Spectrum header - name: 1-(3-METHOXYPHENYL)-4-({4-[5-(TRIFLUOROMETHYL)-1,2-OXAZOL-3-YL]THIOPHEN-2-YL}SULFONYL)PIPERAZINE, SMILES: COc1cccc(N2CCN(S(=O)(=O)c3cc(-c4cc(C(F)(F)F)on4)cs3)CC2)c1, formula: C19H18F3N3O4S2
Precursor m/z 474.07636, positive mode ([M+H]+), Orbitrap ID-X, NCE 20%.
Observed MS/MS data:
(150.09117 10);
(191.11772 5);
(192.12549 80);
(474.07544 100)
